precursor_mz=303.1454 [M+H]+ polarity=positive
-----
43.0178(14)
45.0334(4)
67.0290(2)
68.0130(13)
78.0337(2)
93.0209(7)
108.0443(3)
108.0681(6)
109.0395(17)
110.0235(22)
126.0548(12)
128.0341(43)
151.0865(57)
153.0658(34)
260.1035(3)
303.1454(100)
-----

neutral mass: 302.1379
candidate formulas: C15H18N4O3 (+0.8 ppm), C12H19FN4O4 (-3.0 ppm), C9H19N8O2P (+4.2 ppm), C12H25ClF2N2S (-4.6 ppm); 16 CHNOPSFCl formulas within 5 ppm
formula: C15H18N4O3
smiles: COc1ccnc(N2CCN(C(=O)c3ncoc3C)CC2)c1
instrument: Orbitrap ID-X, MSn scans merged into one pseudo-MS2
collision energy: stepped or merged NCE 20/40/45/60
